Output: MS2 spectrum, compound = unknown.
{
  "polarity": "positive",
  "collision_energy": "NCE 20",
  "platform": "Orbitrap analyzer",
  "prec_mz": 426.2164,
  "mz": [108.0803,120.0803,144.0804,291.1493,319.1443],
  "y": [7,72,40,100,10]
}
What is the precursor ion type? [M+H]+. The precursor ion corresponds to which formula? C27H28N3O2+. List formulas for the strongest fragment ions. 291.1493 C19H19N2O+; 144.0804 C10H10N+; 120.0803 C8H10N+. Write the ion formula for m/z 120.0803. C8H10N+. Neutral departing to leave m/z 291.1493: C8H9NO. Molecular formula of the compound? C27H27N3O2. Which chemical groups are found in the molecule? amide; benzene ring; indole. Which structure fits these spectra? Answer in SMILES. Cc1[nH]c2ccccc2c1CC(=O)NC(Cc1ccccc1)C(=O)N(C)c1ccccc1. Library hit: pf74.
